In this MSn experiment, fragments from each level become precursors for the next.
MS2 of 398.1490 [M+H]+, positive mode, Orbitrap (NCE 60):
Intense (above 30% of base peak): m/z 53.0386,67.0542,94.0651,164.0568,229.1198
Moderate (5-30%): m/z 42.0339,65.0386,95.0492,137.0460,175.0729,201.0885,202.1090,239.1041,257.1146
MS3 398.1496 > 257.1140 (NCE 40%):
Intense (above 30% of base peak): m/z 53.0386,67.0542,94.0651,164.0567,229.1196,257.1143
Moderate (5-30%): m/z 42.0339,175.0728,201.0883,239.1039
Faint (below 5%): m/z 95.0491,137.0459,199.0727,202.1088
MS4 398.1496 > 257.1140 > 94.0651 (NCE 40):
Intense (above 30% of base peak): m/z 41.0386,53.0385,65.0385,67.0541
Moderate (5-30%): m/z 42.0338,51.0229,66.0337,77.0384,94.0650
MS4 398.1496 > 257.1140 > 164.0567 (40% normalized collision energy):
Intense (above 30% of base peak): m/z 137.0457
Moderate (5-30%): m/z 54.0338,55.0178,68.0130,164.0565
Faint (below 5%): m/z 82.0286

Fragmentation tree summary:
C19H21ClN7O+ -(C7H8ClN)-> C12H13N6O+ -(C6H5N5O)-> C6H8N+
Formula: C19H20ClN7O
Smiles: Cc1ccc(NC(=O)C2CCCN(c3ccc(-n4cncn4)nn3)C2)c(Cl)c1
